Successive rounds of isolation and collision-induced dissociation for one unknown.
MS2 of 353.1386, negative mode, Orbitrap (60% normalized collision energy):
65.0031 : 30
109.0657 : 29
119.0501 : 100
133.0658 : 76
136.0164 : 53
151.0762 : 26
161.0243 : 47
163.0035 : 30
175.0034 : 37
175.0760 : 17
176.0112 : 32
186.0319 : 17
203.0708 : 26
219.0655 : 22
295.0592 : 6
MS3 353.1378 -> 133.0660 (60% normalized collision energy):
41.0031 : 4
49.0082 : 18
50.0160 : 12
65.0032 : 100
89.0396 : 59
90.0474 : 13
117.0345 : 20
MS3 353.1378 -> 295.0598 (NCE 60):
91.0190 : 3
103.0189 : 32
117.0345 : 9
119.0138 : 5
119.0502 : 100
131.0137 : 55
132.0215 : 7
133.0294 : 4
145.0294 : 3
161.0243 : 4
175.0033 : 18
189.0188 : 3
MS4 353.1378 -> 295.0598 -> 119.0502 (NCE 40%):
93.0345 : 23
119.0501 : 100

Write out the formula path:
C21H21O5- -(C12H12O4)-> C9H9O-
C21H21O5- -(C4H10)-> C17H11O5- -(C9H4O4)-> C8H7O-
Question: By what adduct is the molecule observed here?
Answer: [M-H]-
Question: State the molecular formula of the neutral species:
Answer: C21H22O5
Question: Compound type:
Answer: Phenylpropanoids and polyketides > Flavonoids > Flavans
Question: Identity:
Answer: 5,7-dihydroxy-2-(4-methoxyphenyl)-6-(3-methylbut-2-enyl)-2,3-dihydrochromen-4-one
Question: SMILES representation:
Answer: O=C1CC(c2ccc(OC)cc2)Oc2cc(O)c(CC=C(C)C)c(O)c21
